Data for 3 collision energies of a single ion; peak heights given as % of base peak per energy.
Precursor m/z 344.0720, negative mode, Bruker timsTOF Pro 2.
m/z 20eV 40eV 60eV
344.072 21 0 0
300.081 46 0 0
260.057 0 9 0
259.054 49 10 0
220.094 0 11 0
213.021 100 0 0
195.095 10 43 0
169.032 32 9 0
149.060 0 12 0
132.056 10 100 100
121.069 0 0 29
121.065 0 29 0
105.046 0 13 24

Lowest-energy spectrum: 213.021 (C9H9O4S-) on top. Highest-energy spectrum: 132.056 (C7H6N3-) on top.
What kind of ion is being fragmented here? [M-H]-. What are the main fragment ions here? 300.081 C15H14N3O2S-, 259.054 C13H11N2O2S-, 213.021 C9H9O4S-, 169.032 C8H9O2S-, 149.060 C9H9O2-, 132.056 C7H6N3-, 121.065 C8H9O-, 105.046 C6H5N2-. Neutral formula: C16H15N3O4S. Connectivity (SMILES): c1nc(CNS(=O)(=O)c2cc(C)c(C)c(C(=O)O)c2)ccc1C#N.
